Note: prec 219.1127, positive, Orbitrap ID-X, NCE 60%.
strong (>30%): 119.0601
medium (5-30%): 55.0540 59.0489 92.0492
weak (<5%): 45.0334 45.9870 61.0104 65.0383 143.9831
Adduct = [M+H]+
Candidate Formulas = C12H14N2O2 (-0.5 ppm), C7H15ClN6 (+3.4 ppm)
Formula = C12H14N2O2
Rdbe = 7
Groups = carboxylic acid, benzene ring, imidazole
Smiles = CC(C)C(C(=O)O)n1cnc2ccccc21
